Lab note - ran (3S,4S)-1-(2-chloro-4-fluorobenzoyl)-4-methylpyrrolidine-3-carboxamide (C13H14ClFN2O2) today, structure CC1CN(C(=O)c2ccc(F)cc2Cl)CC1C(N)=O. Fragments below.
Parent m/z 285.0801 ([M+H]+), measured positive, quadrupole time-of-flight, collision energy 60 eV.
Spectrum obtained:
128.9908	100	C6H3ClF+
108.9846	36
156.9858	33	C7H3ClFO+
156.9975	18
74.0158	5
93.0140	4	C6H2F+
94.0215	3	C6H3F+
111.0245	2
